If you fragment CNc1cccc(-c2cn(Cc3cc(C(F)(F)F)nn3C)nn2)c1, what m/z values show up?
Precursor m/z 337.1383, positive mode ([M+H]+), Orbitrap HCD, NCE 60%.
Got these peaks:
- s (> 30 %): 131.0602; 163.0477 [C6H6F3N2+]
- m (5–30 %): 110.0210; 145.0759; 146.0837
- w (≤ 5 %): 104.0492 [C7H6N+]; 118.0649
